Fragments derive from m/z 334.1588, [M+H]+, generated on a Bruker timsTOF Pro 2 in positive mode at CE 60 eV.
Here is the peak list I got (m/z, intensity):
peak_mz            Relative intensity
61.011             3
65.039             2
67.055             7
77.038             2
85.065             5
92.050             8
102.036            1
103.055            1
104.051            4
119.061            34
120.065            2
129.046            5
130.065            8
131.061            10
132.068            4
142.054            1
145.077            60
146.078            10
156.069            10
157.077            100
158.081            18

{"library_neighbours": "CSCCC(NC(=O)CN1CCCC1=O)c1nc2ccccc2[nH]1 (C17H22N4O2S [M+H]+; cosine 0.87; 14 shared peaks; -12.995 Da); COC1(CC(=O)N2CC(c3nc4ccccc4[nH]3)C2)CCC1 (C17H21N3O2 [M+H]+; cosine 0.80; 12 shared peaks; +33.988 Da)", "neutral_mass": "333.1511", "candidate_formulas": "C17H20F5N (-0.2 ppm), C12H26F2NO5P (-0.4 ppm), C10H23N9S2 (-0.8 ppm), C17H23N3O2S (+1.3 ppm), C14H27ClF3NS (+3.1 ppm); 46 CHNOPSFCl formulas within 10 ppm", "formula": "C17H23N3O2S", "precursor_ion": "C17H24N3O2S+", "fragments": "157.077 C10H9N2+; 156.069 C10H8N2+; 145.077 C9H9N2+; 131.061 C8H7N2+; 119.061 C7H7N2+", "smiles": "CSCCC(NC(=O)C1CCOCC1)c1nc2ccccc2[nH]1"}
